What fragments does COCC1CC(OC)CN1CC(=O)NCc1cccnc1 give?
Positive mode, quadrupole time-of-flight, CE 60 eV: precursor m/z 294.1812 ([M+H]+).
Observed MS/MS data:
65.039 / 158,
67.055 / 207,
71.050 / 271,
80.050 / 347,
86.060 / 424,
92.050 / 660,
93.057 / 439,
94.066 / 1000,
96.081 / 229,
97.066 / 211,
126.092 / 123,
135.056 / 129
Ion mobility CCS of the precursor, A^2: 170.2
